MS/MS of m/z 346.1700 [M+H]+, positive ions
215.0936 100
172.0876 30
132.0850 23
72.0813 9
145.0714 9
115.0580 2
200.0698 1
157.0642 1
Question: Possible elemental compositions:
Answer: C17H29ClNO2P (+0.8 ppm), C17H23N5OS (+1.1 ppm), C18H24N3O2P (+6.1 ppm), C9H19F4N9O (-6.2 ppm), C14H27N5OS2 (-8.6 ppm); 46 CHNOPSFCl formulas within 10 ppm
Question: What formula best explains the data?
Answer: C17H23N5OS
Question: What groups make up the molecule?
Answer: urea, thioether, benzene ring
Question: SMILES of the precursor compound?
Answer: c1ncn(-c2cccc(C(C)NC(=O)N3CCSC(C)(C)C3)c2)n1
Question: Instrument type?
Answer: Bruker timsTOF Pro 2
Question: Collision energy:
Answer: 40 eV
Question: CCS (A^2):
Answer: 189.0
